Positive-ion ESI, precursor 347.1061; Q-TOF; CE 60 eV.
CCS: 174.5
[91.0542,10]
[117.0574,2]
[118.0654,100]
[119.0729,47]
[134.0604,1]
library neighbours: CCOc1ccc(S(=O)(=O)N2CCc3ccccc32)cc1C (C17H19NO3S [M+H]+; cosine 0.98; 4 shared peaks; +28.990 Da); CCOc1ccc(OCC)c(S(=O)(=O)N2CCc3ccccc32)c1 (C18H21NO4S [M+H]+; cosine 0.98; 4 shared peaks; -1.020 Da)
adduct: [M+H]+
neutral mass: 346.0987
candidate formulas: C17H18N2O4S (+0.3 ppm), C11H19N6O3PS (+3.3 ppm), C13H18N2O9 (-7.0 ppm), C13H24ClFO5S (-8.3 ppm), C12H16ClFN6O3 (+9.2 ppm); 92 CHNOPSFCl formulas within 10 ppm
formula: C17H18N2O4S
fragments: 119.0729 C8H9N+, 118.0654 C8H8N+, 91.0542 C7H7+
smiles: COc1cc(S(=O)(=O)N2CCc3ccccc32)ccc1NC(C)=O
